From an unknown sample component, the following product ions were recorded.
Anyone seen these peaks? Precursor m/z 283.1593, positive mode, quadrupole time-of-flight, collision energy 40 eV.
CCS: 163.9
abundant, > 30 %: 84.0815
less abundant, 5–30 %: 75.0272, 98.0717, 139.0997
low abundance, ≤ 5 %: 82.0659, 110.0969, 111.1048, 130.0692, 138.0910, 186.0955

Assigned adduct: [M+H]+. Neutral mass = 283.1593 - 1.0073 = 282.1520 Da.
Mass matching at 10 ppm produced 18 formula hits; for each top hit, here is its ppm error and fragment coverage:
C10H23FN4O2S -2.0 ppm, 99%
C13H22N4OS +2.1 ppm, 100%
C8H17F3N8 -2.8 ppm, 92%
C11H27N2O2PS -3.8 ppm, 99%
C15H20F2N2O -8.3 ppm, 90%
Candidate C13H22N4OS preferred (+2.1 ppm, RDBE 5); candidates such as C10H23FN4O2S achieve the same coverage only with more heteroatom kinds.
Fragment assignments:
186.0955 C9H16NOS+, loss of C4H7N3
98.0717 C4H8N3+, loss of C9H15NOS
84.0815 C5H10N+, loss of C8H13N3OS; tetrahydropyridinium (piperidine type)
75.0272 C3H7S+, loss of C10H16N4O
Record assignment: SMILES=CSC(C)C(=O)N1CCCC(n2nc(C)nc2C)C1; formula=C13H22N4OS
